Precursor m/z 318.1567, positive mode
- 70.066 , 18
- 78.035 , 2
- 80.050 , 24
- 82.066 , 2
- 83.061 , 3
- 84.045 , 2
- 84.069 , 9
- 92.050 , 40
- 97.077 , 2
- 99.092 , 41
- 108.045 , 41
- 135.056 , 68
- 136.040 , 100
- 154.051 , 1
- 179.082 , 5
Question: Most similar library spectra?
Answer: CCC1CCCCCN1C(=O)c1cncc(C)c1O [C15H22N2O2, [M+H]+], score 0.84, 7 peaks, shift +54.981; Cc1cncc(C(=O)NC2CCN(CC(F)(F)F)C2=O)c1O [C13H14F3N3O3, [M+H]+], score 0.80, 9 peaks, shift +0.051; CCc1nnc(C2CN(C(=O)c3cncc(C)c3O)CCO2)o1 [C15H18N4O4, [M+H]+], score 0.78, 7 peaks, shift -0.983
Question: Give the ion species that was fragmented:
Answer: [M+H]+
Question: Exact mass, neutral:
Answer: 317.1488
Question: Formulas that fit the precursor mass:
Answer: C10H22F3N5OS (-0.9 ppm), C15H19N5O3 (+2.0 ppm), C13H21F2N5S (+2.7 ppm); 31 CHNOPSFCl formulas within 10 ppm
Question: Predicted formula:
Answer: C15H19N5O3
Question: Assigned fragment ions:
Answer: 136.040 C7H6NO2+; 135.056 C7H7N2O+; 108.045 C6H6NO+; 99.092 C5H11N2+; 92.050 C6H6N+; 84.069 C4H8N2+; 80.050 C5H6N+; 70.066 C4H8N+
Question: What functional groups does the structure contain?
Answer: amide; tertiary amine; pyridine; piperazine
Question: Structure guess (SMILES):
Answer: Cc1nc(CN2CCN(C(=O)c3cncc(C)c3O)CC2)no1
Question: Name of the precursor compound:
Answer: 3-methyl-5-{4-[(5-methyl-1,2,4-oxadiazol-3-yl)methyl]piperazine-1-carbonyl}pyridin-4-ol
Question: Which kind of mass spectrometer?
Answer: Bruker timsTOF Pro 2
Question: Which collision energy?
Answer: 60 eV
Question: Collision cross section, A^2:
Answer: 174.5
